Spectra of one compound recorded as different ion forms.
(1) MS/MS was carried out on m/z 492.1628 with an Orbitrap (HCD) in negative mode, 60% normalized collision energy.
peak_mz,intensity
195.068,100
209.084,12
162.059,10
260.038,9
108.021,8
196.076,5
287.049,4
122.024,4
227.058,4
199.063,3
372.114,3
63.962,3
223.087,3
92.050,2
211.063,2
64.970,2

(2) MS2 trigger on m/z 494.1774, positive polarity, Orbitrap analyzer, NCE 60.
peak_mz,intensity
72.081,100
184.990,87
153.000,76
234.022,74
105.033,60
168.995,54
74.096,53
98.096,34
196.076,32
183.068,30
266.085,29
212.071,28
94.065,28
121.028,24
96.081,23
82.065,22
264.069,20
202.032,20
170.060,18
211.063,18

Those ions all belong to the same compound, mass 493.1701 from 492.1628 as [M-H]-, 493.1701 from 494.1774 as [M+H]+.
Q: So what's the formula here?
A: C23H31N3O5S2
Q: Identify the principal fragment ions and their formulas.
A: from the [M-H]- precursor, 287.049 C14H11N2O3S-
Q: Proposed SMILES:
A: CCN(CC)S(=O)(=O)c1ccc(NC(=O)c2cccc(S(=O)(=O)N3CCC(C)CC3)c2)cc1
